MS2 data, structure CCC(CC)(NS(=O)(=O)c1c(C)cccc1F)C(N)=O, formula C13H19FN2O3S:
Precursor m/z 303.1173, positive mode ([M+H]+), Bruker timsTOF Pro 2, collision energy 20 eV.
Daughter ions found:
Large [above 30% of base peak] at m/z 258.096 [C12H17FNO2S+].
Medium [5-30%] at m/z 173.007 [C7H6FO2S+],114.092 [C6H12NO+].
Collision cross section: 165.1
